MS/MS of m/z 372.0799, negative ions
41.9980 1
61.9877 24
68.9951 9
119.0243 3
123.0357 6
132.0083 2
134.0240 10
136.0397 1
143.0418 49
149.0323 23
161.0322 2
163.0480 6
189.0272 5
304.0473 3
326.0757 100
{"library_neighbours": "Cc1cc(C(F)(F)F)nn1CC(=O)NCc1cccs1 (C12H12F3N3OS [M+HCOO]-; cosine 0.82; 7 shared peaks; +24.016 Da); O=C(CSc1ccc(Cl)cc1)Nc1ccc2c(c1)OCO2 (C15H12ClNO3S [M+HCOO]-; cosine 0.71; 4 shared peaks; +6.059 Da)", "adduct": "[M+HCOO]-", "neutral_mass": "327.0831", "candidate_formulas": "C20H10FN3O (+2.8 ppm), C12H9N9O3 (-3.5 ppm), C14H12F3N3O3 (-4.2 ppm); 38 CHNOPSFCl formulas within 5 ppm", "formula": "C14H12F3N3O3", "smiles": "Cc1cc(C(F)(F)F)nn1CC(=O)Nc1ccc2c(c1)OCO2", "instrument": "Orbitrap ID-X", "collision_energy": "stepped or merged NCE 15/20/60"}
